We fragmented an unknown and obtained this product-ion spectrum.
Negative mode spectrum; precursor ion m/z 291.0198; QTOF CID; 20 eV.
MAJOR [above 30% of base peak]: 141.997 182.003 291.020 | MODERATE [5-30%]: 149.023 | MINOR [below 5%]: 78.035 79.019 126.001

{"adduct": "[M-H]-", "neutral_mass": "292.0266", "fragments": "141.997 C5H4NO2S-; 78.035 C5H4N-", "formula": "C11H8N4O4S", "smiles": "O=S(=O)(Nc1nnc(-c2ccco2)o1)c1cccnc1"}
